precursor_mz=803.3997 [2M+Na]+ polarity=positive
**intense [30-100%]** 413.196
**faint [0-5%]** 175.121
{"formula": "C23H26N4O2", "smiles": "CCN(CC1CCN(c2ccccn2)CC1)C(=O)c1coc(-c2ccccc2)n1", "name": "N-ethyl-2-phenyl-N-{[1-(pyridin-2-yl)piperidin-4-yl]methyl}-1,3-oxazole-4-carboxamide", "instrument": "Bruker timsTOF Pro 2", "collision_energy": "60 eV", "ccs": "269.0"}
